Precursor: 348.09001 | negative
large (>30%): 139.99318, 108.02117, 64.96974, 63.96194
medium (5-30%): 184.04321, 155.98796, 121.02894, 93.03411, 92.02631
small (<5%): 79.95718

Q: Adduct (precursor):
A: [M-H]-
Q: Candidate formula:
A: C17H19NO5S
Q: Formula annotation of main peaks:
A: 108.02117 C6H4O2-; 64.96974 HO2S-; 63.96194 O2S-
Q: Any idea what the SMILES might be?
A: c1(C(=O)O)cc(S(=O)(=O)N(C)Cc2ccccc2)ccc1OCC
Q: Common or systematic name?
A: 5-[benzyl(methyl)sulfamoyl]-2-ethoxybenzoic acid
Q: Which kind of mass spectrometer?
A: Orbitrap ID-X
Q: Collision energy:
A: NCE 60%
